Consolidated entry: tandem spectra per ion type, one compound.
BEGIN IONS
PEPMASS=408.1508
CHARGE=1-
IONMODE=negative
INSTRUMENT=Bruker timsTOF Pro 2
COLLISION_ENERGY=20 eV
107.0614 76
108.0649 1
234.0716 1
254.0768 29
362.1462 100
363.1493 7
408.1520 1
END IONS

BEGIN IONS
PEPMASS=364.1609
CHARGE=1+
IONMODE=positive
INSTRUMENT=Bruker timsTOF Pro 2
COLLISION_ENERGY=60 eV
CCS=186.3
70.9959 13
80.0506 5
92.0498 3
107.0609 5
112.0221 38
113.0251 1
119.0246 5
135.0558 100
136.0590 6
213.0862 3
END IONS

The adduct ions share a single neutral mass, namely 363.1526 from 408.1508 as [M+HCOO]-; 363.1536 from 364.1609 as [M+H]+.
Q: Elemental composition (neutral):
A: C17H22FN5OS
Q: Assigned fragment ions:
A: from the [M+HCOO]- precursor, 362.1462 C17H21FN5OS-, 254.0768 C11H13FN3OS-, 107.0614 C6H7N2-
Q: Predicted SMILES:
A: Cc1cncc(NC(=O)NCC2CC(F)CN2Cc2csc(C)n2)c1
